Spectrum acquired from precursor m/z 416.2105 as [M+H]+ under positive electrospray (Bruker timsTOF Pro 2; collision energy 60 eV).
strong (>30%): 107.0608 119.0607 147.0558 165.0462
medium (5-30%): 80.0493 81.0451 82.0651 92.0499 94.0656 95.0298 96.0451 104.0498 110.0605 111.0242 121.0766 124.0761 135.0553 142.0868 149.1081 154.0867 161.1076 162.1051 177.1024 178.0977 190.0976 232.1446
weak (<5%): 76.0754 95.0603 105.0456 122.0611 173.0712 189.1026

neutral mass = 415.2020
precursor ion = C21H27FN5O3+
fragments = 165.0462 C8H6FN2O+; 147.0558 C8H7N2O+; 119.0607 C7H7N2+; 107.0608 C6H7N2+; 80.0493 C5H6N+
formula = C21H26FN5O3
rdbe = 11
groups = lactam, methoxy, benzene ring, pyrazole, aryl fluoride
smiles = o1c(NCC2CC(=O)N(CCOC)C2c2cnn(C(C)C)c2)nc2cc(F)ccc12
